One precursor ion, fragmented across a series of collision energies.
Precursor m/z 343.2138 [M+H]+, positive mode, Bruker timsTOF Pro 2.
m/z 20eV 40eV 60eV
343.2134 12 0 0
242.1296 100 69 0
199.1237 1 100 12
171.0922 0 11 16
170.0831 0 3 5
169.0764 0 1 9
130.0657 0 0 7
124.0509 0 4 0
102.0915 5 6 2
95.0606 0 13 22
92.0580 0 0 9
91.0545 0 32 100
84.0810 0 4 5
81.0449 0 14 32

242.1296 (C14H16N3O+) is most intense at low collision energy but is overtaken by 91.0545 (C7H7+) at high collision energy.
1. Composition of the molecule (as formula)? C19H26N4O2
2. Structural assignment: O=C(NCc1nccn1CCCc1ccccc1)N1CCCC(O)C1
3. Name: 3-hydroxy-N-{[1-(3-phenylpropyl)-1H-imidazol-2-yl]methyl}piperidine-1-carboxamide
